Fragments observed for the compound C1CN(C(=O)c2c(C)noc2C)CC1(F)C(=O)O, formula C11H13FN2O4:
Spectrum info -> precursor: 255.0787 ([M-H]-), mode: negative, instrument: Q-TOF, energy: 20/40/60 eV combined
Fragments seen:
191.0825 (999), 139.0514 (418), 211.0888 (388), 255.0783 (341), 96.0454 (251), 235.0728 (198), 154.0666 (20)
CCS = 158.2
